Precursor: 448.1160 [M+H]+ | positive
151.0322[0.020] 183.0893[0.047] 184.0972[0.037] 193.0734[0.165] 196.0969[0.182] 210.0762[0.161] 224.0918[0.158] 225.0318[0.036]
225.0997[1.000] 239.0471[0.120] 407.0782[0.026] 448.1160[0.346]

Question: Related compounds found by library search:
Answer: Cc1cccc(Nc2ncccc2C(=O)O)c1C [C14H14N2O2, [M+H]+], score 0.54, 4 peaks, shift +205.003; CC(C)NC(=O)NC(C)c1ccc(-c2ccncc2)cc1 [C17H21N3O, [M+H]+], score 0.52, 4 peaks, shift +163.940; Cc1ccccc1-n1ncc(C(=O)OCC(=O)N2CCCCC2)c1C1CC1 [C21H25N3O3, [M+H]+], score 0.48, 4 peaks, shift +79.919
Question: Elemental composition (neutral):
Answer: C22H22ClNO7
Question: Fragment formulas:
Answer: 225.0997 C11H15NO4+, 224.0918 C11H14NO4+, 210.0762 C10H12NO4+, 196.0969 C10H14NO3+, 193.0734 C10H11NO3+
Question: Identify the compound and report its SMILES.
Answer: c12cc(Cl)c(OCC(=O)Nc3cc(OC)c(OC)c(OC)c3)cc1oc(=O)c(C)c2C
Question: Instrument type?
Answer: Orbitrap ID-X
Question: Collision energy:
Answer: NCE 20%
